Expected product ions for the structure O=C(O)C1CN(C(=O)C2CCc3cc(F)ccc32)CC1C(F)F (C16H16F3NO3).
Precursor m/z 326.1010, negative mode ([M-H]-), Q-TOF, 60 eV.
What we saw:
{133.0453, 999} [C9H6F-]
{113.0388, 221} [C9H5-]
{158.0412, 211} [C10H5FN-]
{160.0561, 157} [C10H7FN-]
{107.0368, 103} [C6H5NO-]
